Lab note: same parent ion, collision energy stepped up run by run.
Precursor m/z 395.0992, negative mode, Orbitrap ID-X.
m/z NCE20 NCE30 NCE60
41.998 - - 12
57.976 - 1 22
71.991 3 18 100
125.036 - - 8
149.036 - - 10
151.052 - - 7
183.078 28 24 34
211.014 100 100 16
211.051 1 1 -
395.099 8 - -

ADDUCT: [M-H]-
FRAGMENTS: 211.014 C9H5F2N2S-; 183.078 C8H11N2O3-; 41.998 CNO-
FORMULA: C17H18F2N4O3S
SMILES: COC1CC(C(N)=O)N(CC(=O)Nc2nc(-c3ccc(F)c(F)c3)cs2)C1
